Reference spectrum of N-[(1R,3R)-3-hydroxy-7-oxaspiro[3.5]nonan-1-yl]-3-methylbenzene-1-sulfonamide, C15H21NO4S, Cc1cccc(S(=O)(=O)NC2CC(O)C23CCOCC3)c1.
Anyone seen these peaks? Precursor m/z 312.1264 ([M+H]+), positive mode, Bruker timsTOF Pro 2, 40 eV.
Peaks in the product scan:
strong (>30%): 91.055 [C7H7+]
medium (5-30%): 93.070 [C7H9+] 77.039 [C6H5+] 155.017 [C7H7O2S+] 79.054 [C6H7+] 95.086 [C7H11+] 105.070 [C8H9+] 97.065 [C6H9O+] 123.080 [C8H11O+]
weak (<5%): 81.070 [C6H9+] 108.081 [C7H10N+] 67.054 [C5H7+] 94.066 [C6H8N+] 103.055 [C8H7+]
